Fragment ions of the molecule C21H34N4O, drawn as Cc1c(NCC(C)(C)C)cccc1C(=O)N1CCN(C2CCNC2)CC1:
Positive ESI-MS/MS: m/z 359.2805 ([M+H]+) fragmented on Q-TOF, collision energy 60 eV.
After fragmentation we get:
77.039,24 C6H5+ / 79.055,32 C6H7+ / 91.055,21 C7H7+ / 105.070,14 C8H9+ / 106.066,93 C7H8N+ / 108.081,40 C7H10N+ / 118.066,13 C8H8N+ / 119.073,16 C8H9N+ / 120.082,100 C8H10N+ / 132.082,18 C9H10N+ / 134.097,12 C9H12N+ / 146.097,51 C10H12N+ / 160.113,29 C11H14N+ / 161.121,34 C11H15N+ / 176.144,56 C12H18N+ / 204.139,27 C13H18NO+.
Ion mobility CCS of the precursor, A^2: 204.3
